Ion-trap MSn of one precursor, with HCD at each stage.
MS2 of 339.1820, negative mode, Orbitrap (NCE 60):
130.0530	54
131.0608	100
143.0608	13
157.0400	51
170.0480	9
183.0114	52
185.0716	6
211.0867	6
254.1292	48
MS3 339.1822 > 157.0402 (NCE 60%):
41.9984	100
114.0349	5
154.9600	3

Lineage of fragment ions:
C19H23N4O2- -(C10H18N2O)-> C9H5N2O-
ADDUCT	[M-H]-
FORMULA	C19H24N4O2
SMILES	CNC(=O)c1cc2cc(NC(=O)C3CCN(C4CC4)CC3)ccc2[nH]1
